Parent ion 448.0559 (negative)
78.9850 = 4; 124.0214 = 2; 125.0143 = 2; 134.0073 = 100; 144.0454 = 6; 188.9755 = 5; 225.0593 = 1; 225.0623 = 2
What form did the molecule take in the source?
[M-H]-
What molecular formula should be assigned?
C20H20ClN3O3S2
Main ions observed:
134.0073 C7H4NS-, 78.9850 CH3O2S-
Unsaturation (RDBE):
12
Give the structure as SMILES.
CS(=O)(=O)c1ccc(CNC(=O)N2CCCC2c2nc3ccccc3s2)cc1Cl
Which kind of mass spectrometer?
Bruker timsTOF Pro 2
Energy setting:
60 eV
CCS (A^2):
196.9
